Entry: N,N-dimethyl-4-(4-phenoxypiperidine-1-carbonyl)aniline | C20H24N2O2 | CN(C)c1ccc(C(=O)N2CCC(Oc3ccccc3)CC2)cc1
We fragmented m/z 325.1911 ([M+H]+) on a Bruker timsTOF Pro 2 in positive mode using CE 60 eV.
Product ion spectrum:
| m/z | rel. int. | ion |
|---|---|---|
| 148.0763 | 100 | C9H10NO+ |
| 134.0606 | 10 | C8H8NO+ |
| 120.0814 | 31 | C8H10N+ |
| 119.0732 | 5 | C8H9N+ |
| 118.0658 | 7 | C8H8N+ |
| 105.0589 | 30 | C7H7N+ |
| 104.0511 | 10 | C7H6N+ |
| 103.0552 | 5 | C8H7+ |
| 93.0705 | 4 | C7H9+ |
| 91.0551 | 17 | C7H7+ |
| 79.0555 | 14 | C6H7+ |
| 77.0397 | 25 | C6H5+ |
CCS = 184.8
